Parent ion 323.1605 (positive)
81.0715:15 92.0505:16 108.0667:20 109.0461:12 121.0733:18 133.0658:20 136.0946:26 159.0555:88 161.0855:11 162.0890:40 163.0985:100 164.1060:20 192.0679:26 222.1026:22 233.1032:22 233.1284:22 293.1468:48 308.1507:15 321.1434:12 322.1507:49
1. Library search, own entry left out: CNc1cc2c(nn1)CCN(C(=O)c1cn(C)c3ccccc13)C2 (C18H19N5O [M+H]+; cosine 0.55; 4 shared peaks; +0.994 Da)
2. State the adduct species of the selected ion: [M+H]+
3. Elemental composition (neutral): C17H18N6O
4. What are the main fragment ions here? 322.1507 C17H18N6O+; 293.1468 C16H17N6+; 163.0985 C8H11N4+; 159.0555 C9H7N2O+; 121.0733 C7H9N2+; 108.0667 C6H8N2+
5. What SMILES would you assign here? CNc1cc2c(nn1)CCN(C(=O)c1cn3c(C)cccc3n1)C2
6. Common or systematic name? N-methyl-6-{5-methylimidazo[1,2-a]pyridine-2-carbonyl}-5H,6H,7H,8H-pyrido[4,3-c]pyridazin-3-amine
7. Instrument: Bruker timsTOF Pro 2
8. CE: 20/40/60 eV combined
9. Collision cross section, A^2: 147.6
